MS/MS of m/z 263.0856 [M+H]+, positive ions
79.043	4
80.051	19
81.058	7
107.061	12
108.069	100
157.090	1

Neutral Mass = 262.0776
Formula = C13H14N2O2S
Precursor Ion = C13H15N2O2S+
Fragments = 108.069 C6H8N2+, 107.061 C6H7N2+, 80.051 C5H6N+, 79.043 C5H5N+
Smiles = Cc1ccncc1NS(=O)(=O)c1ccccc1C
Name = 2-methyl-N-(4-methylpyridin-3-yl)benzene-1-sulfonamide
Instrument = Bruker timsTOF Pro 2
Collision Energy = 40 eV
Ccs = 159.2
